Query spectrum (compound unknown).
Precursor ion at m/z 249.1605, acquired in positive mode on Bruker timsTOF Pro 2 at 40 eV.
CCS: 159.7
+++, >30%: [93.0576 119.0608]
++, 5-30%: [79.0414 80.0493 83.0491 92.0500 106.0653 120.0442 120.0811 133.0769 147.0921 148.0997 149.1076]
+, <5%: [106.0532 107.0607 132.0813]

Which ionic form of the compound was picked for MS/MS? [M+H]+
Based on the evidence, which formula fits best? C14H20N2O2
Anyone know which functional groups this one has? amide; alcohol; pyridine
What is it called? N-cyclopropyl-3-hydroxy-3-methyl-N-[(pyridin-4-yl)methyl]butanamide
Tentative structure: CC(C)(O)CC(=O)N(Cc1ccncc1)C1CC1
